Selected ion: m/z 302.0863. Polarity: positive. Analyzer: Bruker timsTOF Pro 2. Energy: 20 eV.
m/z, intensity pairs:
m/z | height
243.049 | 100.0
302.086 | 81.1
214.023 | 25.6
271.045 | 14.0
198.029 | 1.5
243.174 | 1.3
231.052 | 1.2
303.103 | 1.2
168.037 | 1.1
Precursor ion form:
[M+H]+
Can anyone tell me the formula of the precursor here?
C11H11F3N5O2+
Which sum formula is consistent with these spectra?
C11H10F3N5O2
Substructure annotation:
amide; imidazole; trifluoromethyl
Putative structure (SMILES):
CNC(=O)CNC(=O)c1nc(C(F)(F)F)n2ccncc12
